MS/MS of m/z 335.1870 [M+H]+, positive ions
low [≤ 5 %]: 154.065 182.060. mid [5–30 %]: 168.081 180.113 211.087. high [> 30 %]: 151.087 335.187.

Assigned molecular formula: C20H22N4O
Can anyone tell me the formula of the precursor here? C20H23N4O+
Top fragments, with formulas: 211.087 C13H11N2O+; 180.113 C9H14N3O+; 168.081 C12H10N+; 151.087 C8H11N2O+
Deduced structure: CCn1nc(C)c(C(=O)N2CC=C(c3ccc(C#N)cc3)CC2)c1C
Instrument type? Orbitrap ID-X
CE: 20% (normalized)
